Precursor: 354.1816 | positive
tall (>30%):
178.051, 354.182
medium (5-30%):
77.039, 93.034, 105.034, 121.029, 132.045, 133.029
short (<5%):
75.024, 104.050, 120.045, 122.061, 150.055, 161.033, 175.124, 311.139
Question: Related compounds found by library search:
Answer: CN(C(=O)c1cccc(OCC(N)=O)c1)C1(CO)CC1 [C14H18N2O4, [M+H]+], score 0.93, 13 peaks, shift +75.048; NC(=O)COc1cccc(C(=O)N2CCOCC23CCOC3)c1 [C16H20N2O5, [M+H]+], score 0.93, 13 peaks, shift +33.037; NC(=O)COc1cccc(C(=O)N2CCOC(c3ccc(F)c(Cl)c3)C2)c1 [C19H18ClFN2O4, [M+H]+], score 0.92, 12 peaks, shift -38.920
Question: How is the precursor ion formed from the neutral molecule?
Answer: [M+H]+
Question: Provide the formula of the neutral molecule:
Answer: C20H23N3O3
Question: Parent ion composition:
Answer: C20H24N3O3+
Question: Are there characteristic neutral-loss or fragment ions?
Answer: 105.034 = benzoyl; 77.039 = phenyl
Question: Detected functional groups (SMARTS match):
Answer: amide, aniline nitrogen, benzene ring, piperazine
Question: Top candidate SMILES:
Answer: c1cc(C)cc(N2CCN(C(=O)c3cccc(OCC(N)=O)c3)CC2)c1
Question: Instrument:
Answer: Bruker timsTOF Pro 2
Question: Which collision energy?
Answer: 20/40/60 eV combined
Question: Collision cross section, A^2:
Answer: 186.8
